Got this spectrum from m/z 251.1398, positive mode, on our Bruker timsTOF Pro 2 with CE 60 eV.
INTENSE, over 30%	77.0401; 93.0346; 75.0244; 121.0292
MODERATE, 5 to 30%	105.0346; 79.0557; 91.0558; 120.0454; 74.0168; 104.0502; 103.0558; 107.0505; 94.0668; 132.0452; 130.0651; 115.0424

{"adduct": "[M+H]+", "neutral_mass": "250.1317", "formula": "C13H18N2O3", "fragments": "121.0292 C7H5O2+, 105.0346 C7H5O+, 93.0346 C6H5O+, 77.0401 C6H5+, 75.0244 C6H3+", "diagnostic_ions": "105.0346 = benzoyl; 77.0401 = phenyl", "smiles": "CCN(CC)C(=O)c1cccc(OCC(N)=O)c1"}
